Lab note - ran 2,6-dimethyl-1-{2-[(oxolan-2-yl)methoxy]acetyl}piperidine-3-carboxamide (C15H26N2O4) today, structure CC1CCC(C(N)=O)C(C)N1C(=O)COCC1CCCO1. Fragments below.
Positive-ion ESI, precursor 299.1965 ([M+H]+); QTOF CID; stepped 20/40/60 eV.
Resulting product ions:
strong (>30%): 85.065 [C5H9O+] 115.075 [C6H11O2+] 139.123 [C8H15N2+] 169.134 [C9H17N2O+] 180.102 [C10H14NO2+] 299.197 [C15H27N2O4+]
medium (5-30%): 67.054 [C5H7+] 71.049 [C4H7O+] 95.086 [C7H11+] 112.112 [C7H14N+] 114.091 [C6H12NO+] 122.097 [C8H12N+] 123.080 [C8H11O+] 140.107 [C8H14NO+] 157.134 [C8H17N2O+] 215.139 [C10H19N2O3+]
weak (<5%): 83.049 [C5H7O+] 124.112 [C8H14N+] 271.202 [C14H27N2O3+] 282.170 [C15H24NO4+]
Collision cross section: 172.2
